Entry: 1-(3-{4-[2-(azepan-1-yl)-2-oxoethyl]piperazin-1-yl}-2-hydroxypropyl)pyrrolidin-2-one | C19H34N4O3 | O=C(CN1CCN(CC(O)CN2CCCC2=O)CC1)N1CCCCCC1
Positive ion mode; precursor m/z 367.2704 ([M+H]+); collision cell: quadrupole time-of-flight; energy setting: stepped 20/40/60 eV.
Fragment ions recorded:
367.2725 = 100 [C19H35N4O3+], 349.2607 = 2 [C19H33N4O2+],
264.2080 = 3 [C15H26N3O+], 240.1712 = 11 [C12H22N3O2+],
155.1184 = 24 [C8H15N2O+], 142.0867 = 20 [C7H12NO2+],
140.0710 = 22 [C7H10NO2+], 137.1078 = 4 [C8H13N2+],
112.0762 = 3 [C6H10NO+], 98.0844 = 13 [C5H10N2+],
98.0606 = 12 [C5H8NO+], 97.0766 = 8 [C5H9N2+],
70.0658 = 4 [C4H8N+]
